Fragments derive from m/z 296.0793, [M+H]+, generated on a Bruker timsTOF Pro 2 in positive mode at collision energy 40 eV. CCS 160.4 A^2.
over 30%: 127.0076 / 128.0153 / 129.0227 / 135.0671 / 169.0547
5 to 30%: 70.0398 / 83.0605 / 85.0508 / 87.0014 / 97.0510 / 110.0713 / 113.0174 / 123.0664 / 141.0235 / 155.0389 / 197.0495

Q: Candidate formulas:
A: C10H17NO7S (-1.9 ppm), C9H12F3N5OS (+1.9 ppm), C8H11F2N5O5 (-2.7 ppm); 44 CHNOPSFCl formulas within 10 ppm
Q: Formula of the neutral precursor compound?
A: C9H12F3N5OS
Q: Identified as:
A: 2-{[5-amino-4-(prop-2-en-1-yl)-4H-1,2,4-triazol-3-yl]sulfanyl}-N-(2,2,2-trifluoroethyl)acetamide
Q: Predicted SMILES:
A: C=CCn1c(N)nnc1SCC(=O)NCC(F)(F)F
